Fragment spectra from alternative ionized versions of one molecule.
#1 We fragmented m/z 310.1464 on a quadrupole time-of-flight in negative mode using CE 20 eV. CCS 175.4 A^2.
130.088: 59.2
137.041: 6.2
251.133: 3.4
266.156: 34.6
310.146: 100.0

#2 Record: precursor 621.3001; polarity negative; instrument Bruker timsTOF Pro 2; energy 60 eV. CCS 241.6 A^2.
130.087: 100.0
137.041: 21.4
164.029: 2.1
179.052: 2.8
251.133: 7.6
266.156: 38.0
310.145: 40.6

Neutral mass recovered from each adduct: 311.1537 from 310.1464 as [M-H]-; 311.1537 from 621.3001 as [2M-H]-.
Neutral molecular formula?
C16H22FNO4
Identify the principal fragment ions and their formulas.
from the [2M-H]- precursor, 266.156 C15H21FNO2-, 137.041 C8H6FO-, 130.087 C6H12NO2-
Give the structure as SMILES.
CC(NC(=O)CCc1ccc(OC)c(F)c1)(C(=O)O)C(C)C
